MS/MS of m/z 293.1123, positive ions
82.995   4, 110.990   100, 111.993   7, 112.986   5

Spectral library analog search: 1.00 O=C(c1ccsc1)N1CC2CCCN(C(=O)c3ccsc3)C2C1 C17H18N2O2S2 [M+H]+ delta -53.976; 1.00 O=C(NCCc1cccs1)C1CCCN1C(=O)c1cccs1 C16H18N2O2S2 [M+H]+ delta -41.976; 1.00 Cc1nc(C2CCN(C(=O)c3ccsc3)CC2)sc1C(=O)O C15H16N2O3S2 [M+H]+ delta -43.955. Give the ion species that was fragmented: [M+H]+. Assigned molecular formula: C15H17FN2OS. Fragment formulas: 110.990 C5H3OS+; 82.995 C4H3S+. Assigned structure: CN(C)C(CNC(=O)c1ccsc1)c1cccc(F)c1. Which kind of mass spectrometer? Bruker timsTOF Pro 2. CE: 40 eV. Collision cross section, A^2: 166.6.
